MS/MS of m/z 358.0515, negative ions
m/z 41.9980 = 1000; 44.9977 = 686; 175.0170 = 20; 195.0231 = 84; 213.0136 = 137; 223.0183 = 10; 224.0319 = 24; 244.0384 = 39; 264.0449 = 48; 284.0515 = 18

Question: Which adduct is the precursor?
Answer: [M+HCOO]-
Question: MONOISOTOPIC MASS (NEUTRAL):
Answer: 313.0537
Question: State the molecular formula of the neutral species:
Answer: C12H9F6NO2
Question: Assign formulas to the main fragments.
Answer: 264.0449 C11H7F5NO-; 213.0136 C8H3F6-; 195.0231 C8H4F5-; 44.9977 CHO2-; 41.9980 CNO-
Question: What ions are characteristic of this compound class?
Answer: 41.9980 = cyanate
Question: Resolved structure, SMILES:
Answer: CC1NC(=O)OC1c1cc(C(F)(F)F)cc(C(F)(F)F)c1
Question: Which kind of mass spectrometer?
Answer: Orbitrap ID-X
Question: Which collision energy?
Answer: 60% (normalized)
